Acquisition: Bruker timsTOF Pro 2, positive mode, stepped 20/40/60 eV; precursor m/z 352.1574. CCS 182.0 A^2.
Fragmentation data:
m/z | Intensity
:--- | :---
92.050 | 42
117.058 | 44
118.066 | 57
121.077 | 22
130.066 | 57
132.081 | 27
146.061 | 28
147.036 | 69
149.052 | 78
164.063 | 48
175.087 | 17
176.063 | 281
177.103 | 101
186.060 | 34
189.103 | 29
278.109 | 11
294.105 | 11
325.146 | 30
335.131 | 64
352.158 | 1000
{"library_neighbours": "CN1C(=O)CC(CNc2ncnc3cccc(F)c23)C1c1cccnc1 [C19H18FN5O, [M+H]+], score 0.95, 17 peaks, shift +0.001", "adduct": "[M+H]+", "candidate_formulas": "C19H18FN5O (+1.7 ppm), C19H26FNS2 (+3.0 ppm), C10H25Cl2F2N7 (-4.4 ppm), C13H20F3N5O3 (-4.8 ppm); 54 CHNOPSFCl formulas within 10 ppm", "formula": "C19H18FN5O", "fragments": "335.131 C19H16FN4O+, 177.103 C10H13N2O+, 176.063 C9H7FN3+, 149.052 C8H6FN2+, 147.036 C8H4FN2+", "neutral_losses": "H3N (ammonia) to 335.131", "smiles": "CN1C(=O)CC(CNc2ncnc3ccc(F)cc23)C1c1cccnc1", "name": "(4S,5R)-4-{[(6-fluoroquinazolin-4-yl)amino]methyl}-1-methyl-5-(pyridin-3-yl)pyrrolidin-2-one"}
